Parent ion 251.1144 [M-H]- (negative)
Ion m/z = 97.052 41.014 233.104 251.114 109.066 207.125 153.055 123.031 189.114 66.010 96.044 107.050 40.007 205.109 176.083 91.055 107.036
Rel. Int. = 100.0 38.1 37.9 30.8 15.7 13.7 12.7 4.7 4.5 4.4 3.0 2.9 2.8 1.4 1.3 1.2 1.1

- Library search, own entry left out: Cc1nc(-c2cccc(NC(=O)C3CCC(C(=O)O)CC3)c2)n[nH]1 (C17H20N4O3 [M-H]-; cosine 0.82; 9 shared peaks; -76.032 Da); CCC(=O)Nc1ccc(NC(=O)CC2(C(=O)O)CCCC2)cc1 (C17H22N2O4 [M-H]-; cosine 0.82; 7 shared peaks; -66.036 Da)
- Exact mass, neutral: 252.1222
- Formulas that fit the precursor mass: C6H17ClN8O (+1.2 ppm), C9H18F2N4S (-1.4 ppm), C11H16N4O3 (-2.2 ppm); 6 CHNOPSFCl formulas within 5 ppm
- Based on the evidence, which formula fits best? C11H16N4O3
- Elemental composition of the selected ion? C11H15N4O3-
- Interpreted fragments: 233.104 C11H13N4O2-; 207.125 C10H15N4O-; 189.114 C10H13N4-; 153.055 C8H9O3-; 123.031 C4H3N4O-; 109.066 C7H9O-; 97.052 C3H5N4-; 66.010 C2N3-
- Structure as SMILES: Cc1nc(NC(=O)C2CCCC(C(=O)O)C2)n[nH]1
- Instrument: Orbitrap ID-X, MSn scans merged into one pseudo-MS2
- Energy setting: merged NCE 20/30/40/60
